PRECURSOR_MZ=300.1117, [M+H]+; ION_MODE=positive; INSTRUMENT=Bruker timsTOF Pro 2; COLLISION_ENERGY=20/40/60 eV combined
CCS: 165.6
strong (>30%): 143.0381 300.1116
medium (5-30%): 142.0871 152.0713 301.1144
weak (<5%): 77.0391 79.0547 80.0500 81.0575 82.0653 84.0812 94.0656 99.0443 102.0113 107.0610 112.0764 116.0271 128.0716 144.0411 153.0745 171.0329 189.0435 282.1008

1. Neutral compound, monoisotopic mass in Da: 299.1037
2. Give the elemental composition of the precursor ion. C13H19ClN3O3+
3. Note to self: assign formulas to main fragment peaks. 152.0713 C8H10NO2+, 143.0381 C6H8ClN2+, 142.0871 C7H12NO2+
4. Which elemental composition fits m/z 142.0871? C7H12NO2+
5. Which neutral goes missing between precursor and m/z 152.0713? C5H9ClN2O
6. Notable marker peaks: 84.0812 = tetrahydropyridinium (piperidine type)
7. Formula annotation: C13H18ClN3O3
8. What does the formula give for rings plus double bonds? 6
9. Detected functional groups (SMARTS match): carboxylic acid; amide; piperidine; pyrazole; aryl chloride
10. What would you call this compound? 1-[2-(4-chloro-3,5-dimethyl-1H-pyrazol-1-yl)acetyl]piperidine-3-carboxylic acid
11. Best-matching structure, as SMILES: Cc1nn(CC(=O)N2CCCC(C(=O)O)C2)c(C)c1Cl
